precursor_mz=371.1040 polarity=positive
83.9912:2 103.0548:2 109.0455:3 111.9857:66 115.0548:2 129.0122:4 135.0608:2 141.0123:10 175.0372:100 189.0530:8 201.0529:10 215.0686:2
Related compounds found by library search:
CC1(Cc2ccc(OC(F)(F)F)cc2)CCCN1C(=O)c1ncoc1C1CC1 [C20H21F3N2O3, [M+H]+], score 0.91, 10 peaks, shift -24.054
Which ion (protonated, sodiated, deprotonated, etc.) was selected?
[M+H]+
Give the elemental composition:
C17H17F3N2O2S
MS2 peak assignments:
201.0529 C10H8F3O+; 175.0372 C8H6F3O+; 111.9857 C4H2NOS+
Predicted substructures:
amide, benzene ring, pyrrolidine, thiazole, trifluoromethyl
Identify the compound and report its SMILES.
CC1(Cc2ccc(OC(F)(F)F)cc2)CCCN1C(=O)c1cscn1
Proper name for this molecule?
4-(2-methyl-2-{[4-(trifluoromethoxy)phenyl]methyl}pyrrolidine-1-carbonyl)-1,3-thiazole
Instrument:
Bruker timsTOF Pro 2
CE:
40 eV
Collision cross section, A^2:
175.4
